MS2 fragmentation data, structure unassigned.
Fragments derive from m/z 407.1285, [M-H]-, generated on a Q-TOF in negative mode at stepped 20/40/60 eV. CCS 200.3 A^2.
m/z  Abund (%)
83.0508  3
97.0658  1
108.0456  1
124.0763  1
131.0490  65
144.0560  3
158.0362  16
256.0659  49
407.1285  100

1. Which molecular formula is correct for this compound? C22H21ClN4O2
2. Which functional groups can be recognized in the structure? amide, benzene ring, imidazole, aryl chloride
3. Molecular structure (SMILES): Cc1noc(C)c1CCC(=O)Nc1nc2ccccc2n1Cc1ccc(Cl)cc1
